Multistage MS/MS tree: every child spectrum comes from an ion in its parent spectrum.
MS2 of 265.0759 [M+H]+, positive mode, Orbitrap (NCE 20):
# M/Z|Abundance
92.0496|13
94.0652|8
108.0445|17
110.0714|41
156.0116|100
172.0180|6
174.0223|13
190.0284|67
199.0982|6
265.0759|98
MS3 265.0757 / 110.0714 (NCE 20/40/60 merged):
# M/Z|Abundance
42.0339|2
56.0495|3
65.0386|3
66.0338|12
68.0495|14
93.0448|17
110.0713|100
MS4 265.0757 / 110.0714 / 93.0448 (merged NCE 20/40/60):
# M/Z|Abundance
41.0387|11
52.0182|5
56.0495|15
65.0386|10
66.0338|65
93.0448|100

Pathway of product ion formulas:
C11H13N4O2S+, minus C6H5NO2S gives C5H8N3+, minus H3N gives C5H5N2+
- Chemical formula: C11H12N4O2S
- SMILES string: Cc1ccnc(NS(=O)(=O)c2ccc(N)cc2)n1
- Name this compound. sulfamerazine
